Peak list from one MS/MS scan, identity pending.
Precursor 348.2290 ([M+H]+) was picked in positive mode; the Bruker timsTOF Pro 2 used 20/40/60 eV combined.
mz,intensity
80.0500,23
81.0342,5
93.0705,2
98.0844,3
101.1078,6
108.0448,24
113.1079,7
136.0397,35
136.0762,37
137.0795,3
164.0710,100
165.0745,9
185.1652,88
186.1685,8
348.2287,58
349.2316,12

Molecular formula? C19H29N3O3. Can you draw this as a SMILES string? CCOc1cccc(CC(=O)N2CCN(C3CCOCC3)CC2C)n1.
